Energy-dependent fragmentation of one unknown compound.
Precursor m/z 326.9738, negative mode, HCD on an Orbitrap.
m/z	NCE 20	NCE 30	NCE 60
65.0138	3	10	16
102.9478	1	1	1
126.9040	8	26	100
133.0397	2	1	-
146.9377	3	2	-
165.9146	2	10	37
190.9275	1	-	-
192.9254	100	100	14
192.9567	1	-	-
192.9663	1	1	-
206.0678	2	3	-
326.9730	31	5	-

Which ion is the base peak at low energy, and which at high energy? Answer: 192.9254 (C3H2IN2-) and 126.9040 (I-), respectively.
Adduct: [M-H]-
Fragments: 192.9254 C3H2IN2-; 126.9040 I-; 65.0138 C3HN2-
Formula: C10H9IN4O
Smiles: O=C(NCc1ccccn1)c1[nH]ncc1I
